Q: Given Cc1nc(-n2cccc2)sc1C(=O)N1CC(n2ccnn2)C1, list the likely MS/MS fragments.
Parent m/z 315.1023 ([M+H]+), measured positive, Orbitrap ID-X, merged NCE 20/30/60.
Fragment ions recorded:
DOMINANT [>30%]: 191.0273 [C9H7N2OS+]
INTERMEDIATE [5-30%]: 70.9948; 93.0445 [C5H5N2+]; 104.0492; 110.0057 [C5H4NS+]; 119.0602; 122.0057; 123.0135; 163.0324 [C8H7N2S+]; 164.0402 [C8H8N2S+]; 192.0715; 232.0541 [C11H10N3OS+]; 246.0698 [C12H12N3OS+]; 315.1020 [C14H15N6OS+]
MINOR [<5%]: 56.0494 [C3H6N+]; 72.0026
